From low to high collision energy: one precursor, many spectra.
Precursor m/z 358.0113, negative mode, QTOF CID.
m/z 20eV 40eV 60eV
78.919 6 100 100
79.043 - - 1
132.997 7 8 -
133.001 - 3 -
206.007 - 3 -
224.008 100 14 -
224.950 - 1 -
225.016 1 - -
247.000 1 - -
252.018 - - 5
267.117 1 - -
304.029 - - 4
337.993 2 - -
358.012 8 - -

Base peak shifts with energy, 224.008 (C10H11BrN-) first, then 78.919 (Br-) at the top of the ramp.
{"adduct": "[M-H]-", "fragments": "224.008 C10H11BrN-, 78.919 Br-", "formula": "C14H18BrNO3S", "smiles": "Cc1c(Br)ccc2c1N(C(=O)C(C)S(C)(=O)=O)CCC2"}
